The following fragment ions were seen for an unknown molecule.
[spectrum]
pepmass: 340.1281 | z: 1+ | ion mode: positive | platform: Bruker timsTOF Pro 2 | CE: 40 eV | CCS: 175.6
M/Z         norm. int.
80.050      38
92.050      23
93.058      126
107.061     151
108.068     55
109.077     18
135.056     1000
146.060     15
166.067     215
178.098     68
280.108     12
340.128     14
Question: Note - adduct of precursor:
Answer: [M+H]+
Question: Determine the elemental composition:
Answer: C16H16F3N3O2
Question: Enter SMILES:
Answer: O=C(NCCOc1ccccc1C(F)(F)F)NCc1ccncc1
